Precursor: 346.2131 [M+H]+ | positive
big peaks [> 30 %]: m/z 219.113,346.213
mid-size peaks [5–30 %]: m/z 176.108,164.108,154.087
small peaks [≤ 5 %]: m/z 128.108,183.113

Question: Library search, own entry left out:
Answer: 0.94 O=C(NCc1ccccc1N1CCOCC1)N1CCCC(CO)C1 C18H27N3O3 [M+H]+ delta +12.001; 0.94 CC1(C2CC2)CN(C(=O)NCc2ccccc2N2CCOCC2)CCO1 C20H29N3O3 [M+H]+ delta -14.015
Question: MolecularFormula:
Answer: C19H27N3O3
Question: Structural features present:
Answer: aniline nitrogen, urea, benzene ring, morpholine, pyrrolidine
Question: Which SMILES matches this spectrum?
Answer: O=C(NCc1ccccc1N1CCOCC1)N1CCC2(CCOC2)C1
Question: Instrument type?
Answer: Bruker timsTOF Pro 2
Question: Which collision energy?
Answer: 20 eV
Question: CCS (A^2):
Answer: 185.1
